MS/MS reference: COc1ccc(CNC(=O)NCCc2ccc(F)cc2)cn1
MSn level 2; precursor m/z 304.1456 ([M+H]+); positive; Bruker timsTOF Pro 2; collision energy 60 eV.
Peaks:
165.067 , 50
150.043 , 15
133.040 , 65
123.068 , 15
108.045 , 100
106.029 , 18
105.045 , 34
78.034 , 27
CCS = 161.6
